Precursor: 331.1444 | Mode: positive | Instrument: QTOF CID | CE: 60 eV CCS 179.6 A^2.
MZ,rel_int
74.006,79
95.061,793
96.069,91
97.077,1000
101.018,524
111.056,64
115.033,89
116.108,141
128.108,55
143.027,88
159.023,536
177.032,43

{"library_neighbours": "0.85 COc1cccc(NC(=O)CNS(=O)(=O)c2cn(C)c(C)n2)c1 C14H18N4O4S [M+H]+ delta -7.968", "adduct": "[M+H]+", "neutral_mass": "330.1362", "formula": "C13H22N4O4S", "smiles": "O=C(CNS(=O)(=O)c1cn(C)c(C)n1)N1CCOC(CC)C1"}
